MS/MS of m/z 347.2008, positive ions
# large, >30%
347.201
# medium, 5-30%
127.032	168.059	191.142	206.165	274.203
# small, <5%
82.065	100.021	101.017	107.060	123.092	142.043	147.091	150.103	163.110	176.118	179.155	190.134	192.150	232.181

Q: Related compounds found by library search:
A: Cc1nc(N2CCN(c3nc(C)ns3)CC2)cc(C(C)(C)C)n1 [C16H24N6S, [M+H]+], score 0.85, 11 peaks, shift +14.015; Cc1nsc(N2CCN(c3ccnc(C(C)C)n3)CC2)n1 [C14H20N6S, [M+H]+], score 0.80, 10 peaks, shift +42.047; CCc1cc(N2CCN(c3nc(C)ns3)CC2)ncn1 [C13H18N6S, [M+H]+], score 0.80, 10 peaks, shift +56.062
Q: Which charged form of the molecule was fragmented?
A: [M+H]+
Q: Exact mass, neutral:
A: 346.1940
Q: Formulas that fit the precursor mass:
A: C17H26N6S (-1.3 ppm), C19H29F3S (-2.0 ppm), C18H32Cl2N2 (-2.1 ppm); 17 CHNOPSFCl formulas within 5 ppm
Q: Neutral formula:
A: C17H26N6S
Q: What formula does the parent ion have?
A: C17H27N6S+
Q: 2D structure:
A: Cc1nsc(N2CCN(c3nc(C(C)(C)C)nc(C)c3C)CC2)n1
Q: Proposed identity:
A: 2-tert-butyl-4,5-dimethyl-6-[4-(3-methyl-1,2,4-thiadiazol-5-yl)piperazin-1-yl]pyrimidine
Q: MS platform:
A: Orbitrap ID-X
Q: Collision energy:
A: stepped or merged NCE 20/60
